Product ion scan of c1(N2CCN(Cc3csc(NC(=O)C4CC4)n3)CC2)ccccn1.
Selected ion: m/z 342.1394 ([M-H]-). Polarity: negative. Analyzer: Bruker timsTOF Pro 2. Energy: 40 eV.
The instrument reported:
105.033,"0.09"
109.041,"1.00"
180.036,"0.11"
181.043,"0.09" <C8H9N2OS->
342.142,"0.17" <C17H20N5OS->
